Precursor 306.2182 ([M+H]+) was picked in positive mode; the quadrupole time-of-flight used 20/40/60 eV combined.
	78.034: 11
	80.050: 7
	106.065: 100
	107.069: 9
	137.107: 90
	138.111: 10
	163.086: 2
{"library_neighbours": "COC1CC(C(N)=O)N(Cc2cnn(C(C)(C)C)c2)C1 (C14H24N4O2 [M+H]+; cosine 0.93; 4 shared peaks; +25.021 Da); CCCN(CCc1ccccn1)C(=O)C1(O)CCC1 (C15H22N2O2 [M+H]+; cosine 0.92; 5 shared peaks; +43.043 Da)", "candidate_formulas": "C10H27N9S (-0.3 ppm), C17H27N3O2 (+2.0 ppm), C16H32ClNO2 (-4.0 ppm), C15H26F3N3 (+10.0 ppm); 10 CHNOPSFCl formulas within 10 ppm", "formula": "C17H27N3O2", "precursor_ion": "C17H28N3O2+", "name": "3-(3-ethoxy-2,2-dimethylcyclobutyl)-1-methyl-1-[1-(pyridin-2-yl)ethyl]urea", "smiles": "n1ccccc1C(C)N(C)C(=O)NC1CC(OCC)C1(C)C"}
